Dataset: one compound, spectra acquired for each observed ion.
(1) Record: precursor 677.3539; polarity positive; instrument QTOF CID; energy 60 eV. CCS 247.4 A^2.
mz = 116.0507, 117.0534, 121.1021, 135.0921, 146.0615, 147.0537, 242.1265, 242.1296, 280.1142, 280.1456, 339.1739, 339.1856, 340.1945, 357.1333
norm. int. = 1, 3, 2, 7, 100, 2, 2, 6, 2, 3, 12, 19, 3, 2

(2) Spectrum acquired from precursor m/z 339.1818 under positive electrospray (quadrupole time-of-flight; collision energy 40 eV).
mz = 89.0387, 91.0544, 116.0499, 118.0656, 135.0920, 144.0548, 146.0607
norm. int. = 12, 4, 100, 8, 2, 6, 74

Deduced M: 338.1733 from 677.3539 as [2M+H]+; 338.1745 from 339.1818 as [M+H]+.
FORMULA: C19H22N4O2
FRAGMENTS: from the [M+H]+ precursor, 146.0607 C9H8NO+, 144.0548 C8H6N3+, 118.0656 C8H8N+, 116.0499 C8H6N+, 89.0387 C7H5+
SMILES: COc1cc(C#N)ccc1Cn1nc(C)c(C2CCCC(=O)N2)c1C
